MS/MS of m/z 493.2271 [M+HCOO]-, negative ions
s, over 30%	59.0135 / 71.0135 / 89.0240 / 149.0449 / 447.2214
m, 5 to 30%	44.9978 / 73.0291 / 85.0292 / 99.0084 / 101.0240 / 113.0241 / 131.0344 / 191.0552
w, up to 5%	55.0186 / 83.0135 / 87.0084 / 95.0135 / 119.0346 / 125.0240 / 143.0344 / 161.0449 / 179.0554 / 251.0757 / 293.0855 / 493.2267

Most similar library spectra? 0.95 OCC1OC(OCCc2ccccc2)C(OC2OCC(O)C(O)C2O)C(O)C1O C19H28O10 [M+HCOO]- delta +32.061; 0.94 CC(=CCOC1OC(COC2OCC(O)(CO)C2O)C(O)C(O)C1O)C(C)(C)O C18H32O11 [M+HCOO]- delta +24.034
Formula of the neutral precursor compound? C21H36O10
What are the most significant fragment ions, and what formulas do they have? 447.2214 C21H35O10-, 149.0449 C5H9O5-, 101.0240 C4H5O3-, 99.0084 C4H3O3-, 89.0240 C3H5O3-, 73.0291 C3H5O2-, 71.0135 C3H3O2-, 59.0135 C2H3O2-
Substructure-indicative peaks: 113.0241 = hexuronic-acid or hexose ring fragment, 59.0135 = acetate or sugar cross-ring ion
Assign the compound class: Lipids and lipid-like molecules > Prenol lipids > Terpene glycosides
How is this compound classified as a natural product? Terpenoids; Monoterpenoids; Acyclic monoterpenoids
Enter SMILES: CC(C)=CCCC(C)=CCOC1OC(COC2OCC(O)(CO)C2O)C(O)C(O)C1O
Instrument: Orbitrap ID-X
CE: stepped or merged NCE 15/20/60
